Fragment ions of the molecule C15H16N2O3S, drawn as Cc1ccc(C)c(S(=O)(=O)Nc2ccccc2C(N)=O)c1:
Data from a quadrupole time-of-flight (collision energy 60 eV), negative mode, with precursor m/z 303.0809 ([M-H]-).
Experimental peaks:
90.037 : 10%, 91.044 : 100%, 92.051 : 60%, 92.054 : 21%, 105.072 : 15%, 107.055 : 7%, 115.030 : 17%, 117.046 : 81%, 121.066 : 23%, 123.028 : 83%, 151.023 : 69%, 194.096 : 13%
Collision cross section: 166.9
